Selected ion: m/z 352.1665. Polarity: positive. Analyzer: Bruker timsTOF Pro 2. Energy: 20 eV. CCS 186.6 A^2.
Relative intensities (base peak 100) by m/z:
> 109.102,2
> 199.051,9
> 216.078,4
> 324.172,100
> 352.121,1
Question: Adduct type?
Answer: [M+H-NH3]+
Question: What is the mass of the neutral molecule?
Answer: 368.1848
Question: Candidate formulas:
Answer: C12H26ClFN8O2 (+1.8 ppm), C20H24N4O3 (+2.5 ppm), C16H29FO8 (+3.1 ppm), C11H29N8O2PS (-3.8 ppm), C20H27ClF2N2 (+7.3 ppm); 58 CHNOPSFCl formulas within 10 ppm
Question: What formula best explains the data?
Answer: C20H24N4O3
Question: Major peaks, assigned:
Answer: 324.172 C19H22N3O2+; 216.078 C11H10N3O2+; 199.051 C11H7N2O2+
Question: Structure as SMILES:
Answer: CC1(C)CCC(NC(=O)c2ccc(=O)n(-c3ccccc3)n2)(C(N)=O)CC1
